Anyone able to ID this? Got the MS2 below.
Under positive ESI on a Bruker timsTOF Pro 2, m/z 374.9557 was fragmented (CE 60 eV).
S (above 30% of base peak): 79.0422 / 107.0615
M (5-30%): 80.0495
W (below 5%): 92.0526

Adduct [M+H]+ -> M = 374.9557 - 1.0073 = 373.9484 Da
Elemental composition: C13H12BrClN2O2S, -1.9 ppm, RDBE 8.
Main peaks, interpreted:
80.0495 C5H6N+, loss of C8H7BrClNO2S
79.0422 C5H5N+, loss of C8H8BrClNO2S
Substructures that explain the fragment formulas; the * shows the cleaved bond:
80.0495 *c1cccnc1
79.0422 *c1cccnc1
Result: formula C13H12BrClN2O2S, SMILES Cc1cc(Br)c(S(=O)(=O)NCc2cccnc2)cc1Cl
